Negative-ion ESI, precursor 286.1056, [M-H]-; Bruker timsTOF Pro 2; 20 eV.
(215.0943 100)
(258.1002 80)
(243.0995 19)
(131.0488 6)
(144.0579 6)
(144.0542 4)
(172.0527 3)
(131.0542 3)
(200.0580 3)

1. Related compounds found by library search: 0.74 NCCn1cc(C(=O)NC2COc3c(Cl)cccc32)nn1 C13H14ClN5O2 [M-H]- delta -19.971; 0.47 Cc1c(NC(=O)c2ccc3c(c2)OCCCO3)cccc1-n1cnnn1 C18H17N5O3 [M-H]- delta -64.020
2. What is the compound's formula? C12H13N7O2
3. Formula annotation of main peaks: 258.1002 C12H12N5O2-, 243.0995 C11H11N6O-, 172.0527 C9H6N3O-, 144.0579 C8H6N3-
4. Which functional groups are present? amide; imide; aniline nitrogen; urea; benzene ring
5. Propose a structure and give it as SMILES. O=C(CNc1cccc(-n2cnnn2)c1)N1CCNC1=O
6. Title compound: 1-(2-{[3-(1H-1,2,3,4-tetrazol-1-yl)phenyl]amino}acetyl)imidazolidin-2-one
